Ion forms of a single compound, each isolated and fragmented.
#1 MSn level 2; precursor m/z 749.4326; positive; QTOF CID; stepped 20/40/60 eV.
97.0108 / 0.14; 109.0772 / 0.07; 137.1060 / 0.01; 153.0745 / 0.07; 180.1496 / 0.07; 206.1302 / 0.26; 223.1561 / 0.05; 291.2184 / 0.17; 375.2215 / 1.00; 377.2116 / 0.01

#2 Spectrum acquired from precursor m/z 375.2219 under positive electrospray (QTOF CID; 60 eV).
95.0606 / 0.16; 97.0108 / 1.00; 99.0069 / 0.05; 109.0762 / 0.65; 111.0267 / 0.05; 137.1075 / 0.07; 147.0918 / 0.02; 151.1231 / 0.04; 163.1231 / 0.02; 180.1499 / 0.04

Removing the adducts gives 374.2127 from 749.4326 as [2M+H]+, 374.2146 from 375.2219 as [M+H]+.
Q: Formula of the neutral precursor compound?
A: C20H30N4OS
Q: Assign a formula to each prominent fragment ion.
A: from the [2M+H]+ precursor, 375.2215 C20H31N4OS+; 291.2184 C16H27N4O+; 206.1302 C11H16N3O+; 109.0772 C6H9N2+; 97.0108 C5H5S+
Q: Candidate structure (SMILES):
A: CC(C)CC(NC(=O)N1Cc2cnn(C)c2CC(C)(C)C1)c1cccs1
